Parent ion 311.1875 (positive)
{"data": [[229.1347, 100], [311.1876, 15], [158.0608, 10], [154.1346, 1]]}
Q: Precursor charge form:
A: [M+H]+
Q: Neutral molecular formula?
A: C18H22N4O
Q: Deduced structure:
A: Cc1[nH]c2ccccc2c1C(=O)NCC(C)Cn1ccnc1C
Q: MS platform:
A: Bruker timsTOF Pro 2
Q: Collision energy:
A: 20 eV
Q: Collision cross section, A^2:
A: 175.8
